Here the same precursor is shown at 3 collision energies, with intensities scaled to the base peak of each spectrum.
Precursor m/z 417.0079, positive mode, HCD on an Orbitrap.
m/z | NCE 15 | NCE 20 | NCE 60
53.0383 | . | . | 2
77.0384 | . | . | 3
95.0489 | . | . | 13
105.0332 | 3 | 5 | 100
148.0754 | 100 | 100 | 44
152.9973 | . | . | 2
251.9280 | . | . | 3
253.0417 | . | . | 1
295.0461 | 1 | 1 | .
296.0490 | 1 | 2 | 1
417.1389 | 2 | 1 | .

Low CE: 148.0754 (C9H10NO+) most intense. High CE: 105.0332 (C7H5O+) most intense.
ADDUCT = [M+H]+
FORMULA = C16H14Cl2N2O5S
NAME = 2-(benzoylamino)ethyl 5-(aminosulfonyl)-2,4-dichlorobenzoate
SMILES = NS(=O)(=O)c1cc(C(=O)OCCNC(=O)c2ccccc2)c(Cl)cc1Cl
